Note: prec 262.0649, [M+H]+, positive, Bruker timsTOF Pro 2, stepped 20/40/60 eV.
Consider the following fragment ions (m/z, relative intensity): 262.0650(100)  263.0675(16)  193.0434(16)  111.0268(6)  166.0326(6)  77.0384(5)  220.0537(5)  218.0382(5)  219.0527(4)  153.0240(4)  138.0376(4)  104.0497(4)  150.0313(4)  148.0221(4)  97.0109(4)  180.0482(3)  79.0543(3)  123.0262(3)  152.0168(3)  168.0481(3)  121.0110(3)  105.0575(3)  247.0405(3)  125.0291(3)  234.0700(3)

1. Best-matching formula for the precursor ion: C12H12N3O2S+
2. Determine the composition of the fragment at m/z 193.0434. C9H9N2OS+
3. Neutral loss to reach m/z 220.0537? C2H2O
4. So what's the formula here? C12H11N3O2S
5. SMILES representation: CCc1c(C)sc2nc(-c3ccon3)[nH]c(=O)c12
